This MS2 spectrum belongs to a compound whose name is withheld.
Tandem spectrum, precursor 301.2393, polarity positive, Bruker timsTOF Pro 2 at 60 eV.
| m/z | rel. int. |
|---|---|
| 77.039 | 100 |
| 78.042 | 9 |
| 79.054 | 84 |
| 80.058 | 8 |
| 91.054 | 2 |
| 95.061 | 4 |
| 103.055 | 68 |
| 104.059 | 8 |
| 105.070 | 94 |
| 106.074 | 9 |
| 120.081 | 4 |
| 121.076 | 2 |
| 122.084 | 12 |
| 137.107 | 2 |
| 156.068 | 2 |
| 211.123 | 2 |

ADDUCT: [M+H]+
FORMULA: C18H28N4
SMILES: CN(C)Cc1cccc(CNCc2c[nH]nc2C(C)(C)C)c1
